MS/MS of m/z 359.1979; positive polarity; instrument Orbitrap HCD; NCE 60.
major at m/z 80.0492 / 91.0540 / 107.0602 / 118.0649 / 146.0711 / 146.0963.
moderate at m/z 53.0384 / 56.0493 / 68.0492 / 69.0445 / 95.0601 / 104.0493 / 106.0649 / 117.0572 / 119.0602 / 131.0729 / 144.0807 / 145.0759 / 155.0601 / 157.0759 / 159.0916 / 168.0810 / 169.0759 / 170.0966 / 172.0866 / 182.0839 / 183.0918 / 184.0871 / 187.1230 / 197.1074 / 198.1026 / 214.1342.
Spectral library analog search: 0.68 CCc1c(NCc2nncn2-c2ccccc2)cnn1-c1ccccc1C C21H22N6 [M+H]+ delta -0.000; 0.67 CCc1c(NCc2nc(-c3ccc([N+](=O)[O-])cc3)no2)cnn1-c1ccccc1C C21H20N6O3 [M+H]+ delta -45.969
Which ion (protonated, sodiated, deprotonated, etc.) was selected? [M+H]+
Formulas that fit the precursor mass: C21H22N6 (+0.1 ppm), C16H33F2O2PS (-0.2 ppm), C13H23F5N6 (+0.5 ppm), C23H25F3 (-0.6 ppm), C15H32F2N2OS2 (-5.0 ppm); 29 CHNOPSFCl formulas within 5 ppm
Molecular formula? C21H22N6
Structure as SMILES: CCc1c(NCc2ncnn2-c2ccccc2)cnn1-c1ccccc1C
